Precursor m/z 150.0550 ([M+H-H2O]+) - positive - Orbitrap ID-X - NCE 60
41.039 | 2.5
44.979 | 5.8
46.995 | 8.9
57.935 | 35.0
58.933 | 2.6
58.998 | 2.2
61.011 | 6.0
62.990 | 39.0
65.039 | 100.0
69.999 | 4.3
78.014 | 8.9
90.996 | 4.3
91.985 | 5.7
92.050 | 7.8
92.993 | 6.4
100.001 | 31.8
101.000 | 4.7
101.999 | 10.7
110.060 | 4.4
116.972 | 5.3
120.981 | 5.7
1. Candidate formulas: C8H9NO3 (+0.3 ppm), C6H11F2NS (+1.6 ppm)
2. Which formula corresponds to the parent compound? C8H9NO3
3. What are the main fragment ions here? 110.060 C6H8NO+; 92.050 C6H6N+
4. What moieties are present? carboxylic acid, methoxy, pyridine
5. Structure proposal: COc1cc(C)cnc1C(=O)O
